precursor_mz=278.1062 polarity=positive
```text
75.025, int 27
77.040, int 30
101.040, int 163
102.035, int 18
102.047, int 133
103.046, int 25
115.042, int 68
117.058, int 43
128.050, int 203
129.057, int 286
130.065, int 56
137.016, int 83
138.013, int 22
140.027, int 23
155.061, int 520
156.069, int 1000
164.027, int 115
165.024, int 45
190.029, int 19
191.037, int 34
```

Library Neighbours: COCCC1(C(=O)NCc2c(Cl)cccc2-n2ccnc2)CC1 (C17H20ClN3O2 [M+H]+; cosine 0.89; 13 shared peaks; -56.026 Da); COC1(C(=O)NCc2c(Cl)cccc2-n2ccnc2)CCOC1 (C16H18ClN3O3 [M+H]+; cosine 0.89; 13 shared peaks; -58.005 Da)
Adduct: [M+H]+
Neutral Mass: 277.0982
Formula: C14H16ClN3O
Precursor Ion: C14H17ClN3O+
Diagnostic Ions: 77.040 = phenyl
Smiles: CCCC(=O)NCc1c(Cl)cccc1-n1ccnc1
Name: N-{[2-chloro-6-(1H-imidazol-1-yl)phenyl]methyl}butanamide
Instrument: Bruker timsTOF Pro 2
Collision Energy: 60 eV
Ccs: 162.4
